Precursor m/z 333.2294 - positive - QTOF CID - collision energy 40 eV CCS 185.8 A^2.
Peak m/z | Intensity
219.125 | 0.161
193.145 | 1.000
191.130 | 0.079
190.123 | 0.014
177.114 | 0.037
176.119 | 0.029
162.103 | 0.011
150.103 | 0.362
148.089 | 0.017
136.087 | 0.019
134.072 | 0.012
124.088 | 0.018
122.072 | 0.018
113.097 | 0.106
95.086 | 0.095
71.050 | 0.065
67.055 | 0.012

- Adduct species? [M+H]+
- Best-fit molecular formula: C18H28N4O2
- Name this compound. 1-(3-cyclopropyl-1H-pyrazol-5-yl)-4-(2-ethyloxane-3-carbonyl)piperazine
- Structure, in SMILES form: CCC1OCCCC1C(=O)N1CCN(c2cc(C3CC3)n[nH]2)CC1
